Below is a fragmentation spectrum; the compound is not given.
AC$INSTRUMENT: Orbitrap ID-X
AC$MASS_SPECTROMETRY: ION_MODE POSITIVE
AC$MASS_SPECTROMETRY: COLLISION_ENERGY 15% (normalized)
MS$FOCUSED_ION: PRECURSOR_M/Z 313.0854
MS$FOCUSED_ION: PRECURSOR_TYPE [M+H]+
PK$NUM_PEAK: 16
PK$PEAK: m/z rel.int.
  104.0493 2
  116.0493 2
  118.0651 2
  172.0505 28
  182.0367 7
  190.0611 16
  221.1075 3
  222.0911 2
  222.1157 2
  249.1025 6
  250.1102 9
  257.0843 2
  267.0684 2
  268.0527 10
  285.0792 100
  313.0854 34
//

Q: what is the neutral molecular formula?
C16H13ClN4O
Canonical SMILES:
Cc1ccc(NC(=O)c2n[nH]nc2-c2ccccc2)cc1Cl
